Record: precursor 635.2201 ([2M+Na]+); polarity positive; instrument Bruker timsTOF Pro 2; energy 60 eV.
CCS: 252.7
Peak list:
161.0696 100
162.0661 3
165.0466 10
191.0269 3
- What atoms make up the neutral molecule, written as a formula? C14H18N4O2S
- Propose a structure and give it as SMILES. CCc1nc(CNC(=O)Nc2nc(C)ccc2OC)cs1
